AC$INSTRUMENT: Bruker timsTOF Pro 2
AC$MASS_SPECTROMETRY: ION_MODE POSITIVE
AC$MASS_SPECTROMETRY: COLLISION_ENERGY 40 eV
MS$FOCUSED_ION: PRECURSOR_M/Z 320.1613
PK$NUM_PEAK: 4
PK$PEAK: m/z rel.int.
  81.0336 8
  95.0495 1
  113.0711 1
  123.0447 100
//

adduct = [M+H]+
formula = C16H21N3O4
smiles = Cc1cc(C(=O)N2CCOC(c3nnc(C(C)C)o3)C2)c(C)o1
name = 4-(2,5-dimethylfuran-3-carbonyl)-2-[5-(propan-2-yl)-1,3,4-oxadiazol-2-yl]morpholine
